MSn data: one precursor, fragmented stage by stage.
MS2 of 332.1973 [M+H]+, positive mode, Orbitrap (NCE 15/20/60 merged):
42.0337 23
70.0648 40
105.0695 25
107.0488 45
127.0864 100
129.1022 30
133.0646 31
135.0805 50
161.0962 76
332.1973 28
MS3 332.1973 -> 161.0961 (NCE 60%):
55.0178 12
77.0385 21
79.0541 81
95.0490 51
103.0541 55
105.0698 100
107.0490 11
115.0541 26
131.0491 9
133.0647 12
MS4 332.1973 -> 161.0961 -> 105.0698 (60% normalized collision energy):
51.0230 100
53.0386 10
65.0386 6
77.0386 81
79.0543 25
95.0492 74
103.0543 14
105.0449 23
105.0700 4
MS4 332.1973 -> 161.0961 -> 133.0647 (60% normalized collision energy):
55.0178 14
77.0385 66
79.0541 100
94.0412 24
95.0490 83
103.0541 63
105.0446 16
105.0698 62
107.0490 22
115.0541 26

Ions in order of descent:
C18H26N3O3+ -(C7H13N3O2)-> C11H13O+ -(C3H4O)-> C8H9+
C18H26N3O3+ -(C7H13N3O2)-> C11H13O+ -(C2H4)-> C9H9O+
formula	C18H25N3O3
smiles	c1cc(C2CC2NC(=O)N2CC(=O)N(C)C(C)C2)ccc1OCC
